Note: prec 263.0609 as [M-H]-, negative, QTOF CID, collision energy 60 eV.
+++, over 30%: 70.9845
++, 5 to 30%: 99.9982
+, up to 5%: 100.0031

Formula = C11H12N4O2S
Smiles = O=C(NCCc1cccc(O)c1)Nc1cnns1
Name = 1-[2-(3-hydroxyphenyl)ethyl]-3-(1,2,3-thiadiazol-5-yl)urea
